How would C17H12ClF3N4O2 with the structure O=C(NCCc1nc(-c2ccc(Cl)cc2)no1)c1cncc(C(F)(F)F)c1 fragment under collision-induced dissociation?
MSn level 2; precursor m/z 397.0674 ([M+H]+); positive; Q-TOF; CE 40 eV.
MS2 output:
[174.0169,100.0%] "C7H3F3NO+" / [191.0433,21.5%] / [146.0223,11.1%] "C6H3F3N+" / [207.0326,10.6%] / [203.0433,8.6%] / [153.0217,3.6%]
Collision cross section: 191.4
